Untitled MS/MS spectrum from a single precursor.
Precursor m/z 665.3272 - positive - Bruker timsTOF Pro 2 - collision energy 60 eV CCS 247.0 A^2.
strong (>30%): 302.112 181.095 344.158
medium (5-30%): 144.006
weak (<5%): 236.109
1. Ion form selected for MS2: [2M+Na]+
2. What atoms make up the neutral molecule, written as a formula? C16H23N3O4
3. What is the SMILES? C1CN(C(=O)c2cccnc2OC(C)C)C(COC)(C(N)=O)C1
